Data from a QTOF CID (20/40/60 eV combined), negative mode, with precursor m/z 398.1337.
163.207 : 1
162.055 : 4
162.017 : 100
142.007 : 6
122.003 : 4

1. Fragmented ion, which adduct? [M+HCOO]-
2. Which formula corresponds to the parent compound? C17H18F3N3O2
3. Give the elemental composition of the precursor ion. C18H19F3N3O4-
4. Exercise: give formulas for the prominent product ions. 162.017 C6H3F3NO-, 122.003 C6HFNO-
5. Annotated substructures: amide, pyridine, trifluoromethyl
6. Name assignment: 2-methyl-N-(2-methyl-1-{[5-(trifluoromethyl)pyridin-2-yl]oxy}propan-2-yl)pyridine-3-carboxamide
7. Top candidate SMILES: Cc1ncccc1C(=O)NC(C)(C)COc1ccc(C(F)(F)F)cn1
